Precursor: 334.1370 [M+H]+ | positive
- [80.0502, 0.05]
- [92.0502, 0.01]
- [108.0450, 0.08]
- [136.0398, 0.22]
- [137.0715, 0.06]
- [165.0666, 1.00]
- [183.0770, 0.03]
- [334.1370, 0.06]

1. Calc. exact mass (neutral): 333.1289
2. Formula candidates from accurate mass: C18H21FNO2P (+1.0 ppm), C17H17F2N3O2 (+2.5 ppm), C16H19N3O5 (-8.2 ppm); 54 CHNOPSFCl formulas within 10 ppm
3. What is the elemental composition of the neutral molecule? C17H17F2N3O2
4. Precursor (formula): C17H18F2N3O2+
5. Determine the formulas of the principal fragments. 165.0666 C8H9N2O2+, 137.0715 C7H9N2O+, 136.0398 C7H6NO2+
6. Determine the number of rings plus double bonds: 10
7. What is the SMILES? Cc1nn(C)c(=O)c(C(=O)N2CCCc3c(F)ccc(F)c32)c1C
8. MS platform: Bruker timsTOF Pro 2
9. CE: 20/40/60 eV combined
10. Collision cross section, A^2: 166.0
